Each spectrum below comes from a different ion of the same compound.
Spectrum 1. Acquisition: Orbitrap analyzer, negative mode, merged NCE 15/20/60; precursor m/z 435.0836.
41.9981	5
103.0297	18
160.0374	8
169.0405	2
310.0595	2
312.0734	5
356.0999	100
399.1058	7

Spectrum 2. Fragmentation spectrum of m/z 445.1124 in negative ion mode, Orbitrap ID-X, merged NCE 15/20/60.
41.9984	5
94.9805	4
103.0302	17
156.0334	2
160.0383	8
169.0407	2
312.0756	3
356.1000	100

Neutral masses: 400.1142 from 435.0836 as [M+Cl]-, 400.1142 from 445.1124 as [M+HCOO]-.
formula: C20H15F3N4O2
fragments: from the [M+Cl]- precursor, 399.1058 C20H14F3N4O2-; 356.0999 C19H13F3N3O-; 160.0374 C7H5F3N-; 103.0297 C6H3N2-; 41.9981 CNO-
class: Trifluoromethylbenzenes
smiles: CC(=O)C1=C(C)N(c2cccc(C(F)(F)F)c2)C(=O)NC1c1ccc(C#N)nc1
